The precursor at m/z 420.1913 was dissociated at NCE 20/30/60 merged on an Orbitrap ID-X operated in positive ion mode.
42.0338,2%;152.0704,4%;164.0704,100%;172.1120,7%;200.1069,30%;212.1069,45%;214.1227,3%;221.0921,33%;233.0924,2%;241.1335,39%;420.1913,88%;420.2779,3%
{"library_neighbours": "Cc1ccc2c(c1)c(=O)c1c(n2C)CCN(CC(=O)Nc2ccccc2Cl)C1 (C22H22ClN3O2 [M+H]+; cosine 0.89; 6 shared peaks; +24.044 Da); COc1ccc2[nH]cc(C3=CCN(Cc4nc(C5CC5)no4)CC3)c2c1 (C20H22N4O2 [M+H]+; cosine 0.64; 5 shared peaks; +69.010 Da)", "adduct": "[M+H]+", "candidate_formulas": "C24H25N3O4 (-1.2 ppm), C18H36Cl2FNO2S (+3.0 ppm), C15H24F3N9S (+3.0 ppm); 62 CHNOPSFCl formulas within 5 ppm", "formula": "C24H25N3O4", "groups": "amide, tertiary amine, benzene ring, pyridine", "smiles": "Cc1cc(C)c2[nH]c3c(c(=O)c2c1)CN(CC(=O)Nc1ccc2c(c1)OCCO2)CC3"}
